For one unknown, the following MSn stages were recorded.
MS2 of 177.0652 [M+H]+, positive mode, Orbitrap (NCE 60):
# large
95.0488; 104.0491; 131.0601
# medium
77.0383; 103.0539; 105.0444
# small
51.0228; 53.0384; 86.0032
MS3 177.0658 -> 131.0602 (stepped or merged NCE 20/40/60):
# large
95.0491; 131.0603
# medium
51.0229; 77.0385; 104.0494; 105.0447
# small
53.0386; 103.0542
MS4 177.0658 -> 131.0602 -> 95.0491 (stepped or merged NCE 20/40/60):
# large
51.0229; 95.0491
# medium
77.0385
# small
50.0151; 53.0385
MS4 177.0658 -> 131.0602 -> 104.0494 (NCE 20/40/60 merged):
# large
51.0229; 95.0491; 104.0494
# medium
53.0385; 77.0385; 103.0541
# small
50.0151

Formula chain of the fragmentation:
C9H9N2O2+ -(CH2O2)-> C8H7N2+ -(CHN)-> C7H6N+
1. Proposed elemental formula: C9H8N2O2
2. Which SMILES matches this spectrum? O=C(O)Cc1[nH]nc2ccccc12
3. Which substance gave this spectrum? 2-(1H-indazol-3-yl)acetic acid
